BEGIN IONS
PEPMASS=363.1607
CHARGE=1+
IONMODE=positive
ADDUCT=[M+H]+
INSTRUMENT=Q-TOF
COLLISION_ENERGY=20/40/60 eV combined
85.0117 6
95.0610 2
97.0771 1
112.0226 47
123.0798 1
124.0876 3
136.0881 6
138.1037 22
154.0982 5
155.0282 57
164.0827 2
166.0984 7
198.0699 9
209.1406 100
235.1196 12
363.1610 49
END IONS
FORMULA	C16H22N6O2S
SMILES	CN(C)c1nccc(C2CN(C(=O)NCCc3cscn3)CCO2)n1
NAME	2-[2-(dimethylamino)pyrimidin-4-yl]-N-[2-(1,3-thiazol-4-yl)ethyl]morpholine-4-carboxamide
